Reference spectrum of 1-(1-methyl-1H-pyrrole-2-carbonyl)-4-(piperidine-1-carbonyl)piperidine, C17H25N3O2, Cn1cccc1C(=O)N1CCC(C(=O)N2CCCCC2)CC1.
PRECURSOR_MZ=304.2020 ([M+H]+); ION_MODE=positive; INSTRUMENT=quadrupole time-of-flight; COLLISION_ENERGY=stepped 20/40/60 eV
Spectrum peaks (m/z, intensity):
69.0702 2 C5H9+
80.0496 9 C5H6N+
98.0969 3 C6H12N+
108.0449 100 C6H6NO+
112.0762 14 C6H10NO+
219.1136 14 C12H15N2O2+
223.1447 31 C12H19N2O2+
304.2026 36 C17H26N3O2+
